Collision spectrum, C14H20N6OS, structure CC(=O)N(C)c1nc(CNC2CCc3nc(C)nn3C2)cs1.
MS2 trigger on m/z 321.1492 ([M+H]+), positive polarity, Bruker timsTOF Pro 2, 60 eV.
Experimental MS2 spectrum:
1) 70.9955 , 14
2) 73.0108 , 4
3) 83.0609 , 91
4) 86.0061 , 15
5) 100.0220 , 41
6) 110.0070 , 3
7) 110.0711 , 3
8) 126.0007 , 4
9) 127.0329 , 100
10) 128.0168 , 29
11) 129.0253 , 8
12) 136.0872 , 6
